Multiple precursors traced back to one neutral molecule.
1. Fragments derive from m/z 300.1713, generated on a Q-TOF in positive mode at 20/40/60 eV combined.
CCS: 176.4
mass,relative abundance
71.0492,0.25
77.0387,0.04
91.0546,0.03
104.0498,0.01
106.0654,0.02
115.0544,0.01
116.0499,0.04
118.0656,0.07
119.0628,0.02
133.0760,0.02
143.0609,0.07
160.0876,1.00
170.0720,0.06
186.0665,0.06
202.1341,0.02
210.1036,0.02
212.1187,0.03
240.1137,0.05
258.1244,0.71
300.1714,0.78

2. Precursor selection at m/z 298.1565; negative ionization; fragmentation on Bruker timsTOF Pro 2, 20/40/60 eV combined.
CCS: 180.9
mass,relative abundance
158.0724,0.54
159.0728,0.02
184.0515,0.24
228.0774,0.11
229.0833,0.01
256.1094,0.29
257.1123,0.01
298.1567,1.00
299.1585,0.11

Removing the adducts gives 299.1640 from 300.1713 as [M+H]+, 299.1638 from 298.1565 as [M-H]-.
Molecular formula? C17H21N3O2
Fragment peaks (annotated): from the [M+H]+ precursor, 258.1244 C14H16N3O2+, 186.0665 C10H8N3O+, 160.0876 C9H10N3+, 143.0609 C9H7N2+, 71.0492 C4H7O+
Molecular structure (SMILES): CC(C)n1nc(-c2ccccc2)cc1NC(=O)C1CCCO1
